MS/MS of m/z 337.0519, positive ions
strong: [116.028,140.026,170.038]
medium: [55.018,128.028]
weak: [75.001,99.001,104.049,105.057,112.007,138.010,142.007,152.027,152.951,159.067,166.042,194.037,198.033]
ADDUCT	[M+H]+
FORMULA	C14H13ClN4O2S
PRECURSOR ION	C14H14ClN4O2S+
SMILES	c1cc(Cl)ccc1N1CC(C(=O)Nc2nnc(C)s2)CC1=O
INSTRUMENT	Orbitrap ID-X
COLLISION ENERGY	NCE 60
